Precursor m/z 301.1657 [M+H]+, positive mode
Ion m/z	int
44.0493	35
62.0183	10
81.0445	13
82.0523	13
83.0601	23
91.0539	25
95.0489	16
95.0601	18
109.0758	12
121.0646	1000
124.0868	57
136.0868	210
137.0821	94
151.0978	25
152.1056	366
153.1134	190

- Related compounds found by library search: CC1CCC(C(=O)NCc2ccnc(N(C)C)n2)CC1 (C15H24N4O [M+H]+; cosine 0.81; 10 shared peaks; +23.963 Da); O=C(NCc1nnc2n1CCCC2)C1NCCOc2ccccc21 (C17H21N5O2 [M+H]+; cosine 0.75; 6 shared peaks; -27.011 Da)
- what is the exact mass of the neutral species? 300.1586
- Possible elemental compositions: C16H20N4O2 (-0.7 ppm), C10H26Cl2N6 (-3.9 ppm), C9H17FN10O (+4.5 ppm); 15 CHNOPSFCl formulas within 5 ppm
- From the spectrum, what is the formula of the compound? C16H20N4O2
- Ion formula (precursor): C16H21N4O2+
- Assign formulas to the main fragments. 153.1134 C7H13N4+; 152.1056 C7H12N4+; 137.0821 C6H9N4+; 136.0868 C7H10N3+; 124.0868 C6H10N3+; 121.0646 C8H9O+; 44.0493 C2H6N+
- Best-matching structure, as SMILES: COc1ccc(CC(=O)NCc2ccnc(N(C)C)n2)cc1
- Which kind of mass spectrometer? Orbitrap ID-X
- CE: NCE 60
